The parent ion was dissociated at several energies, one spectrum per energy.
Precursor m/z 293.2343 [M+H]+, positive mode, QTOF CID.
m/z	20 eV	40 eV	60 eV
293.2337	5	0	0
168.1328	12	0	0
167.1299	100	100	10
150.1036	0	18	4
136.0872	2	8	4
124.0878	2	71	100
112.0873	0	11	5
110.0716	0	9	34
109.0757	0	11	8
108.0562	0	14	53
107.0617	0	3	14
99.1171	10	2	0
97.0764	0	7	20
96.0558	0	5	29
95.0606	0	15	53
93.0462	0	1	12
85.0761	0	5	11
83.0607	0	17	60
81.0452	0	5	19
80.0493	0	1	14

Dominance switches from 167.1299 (C8H15N4+) to 124.0878 (C6H10N3+) across the collision energy range.
Which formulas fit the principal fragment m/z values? 167.1299 C8H15N4+; 150.1036 C8H12N3+; 124.0878 C6H10N3+; 112.0873 C5H10N3+; 110.0716 C5H8N3+; 109.0757 C6H9N2+; 108.0562 C5H6N3+; 107.0617 C6H7N2+
Neutral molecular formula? C16H28N4O
Annotation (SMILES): CCCC(C(=O)N1CCN(c2cnn(C)c2)CC1)C(C)C
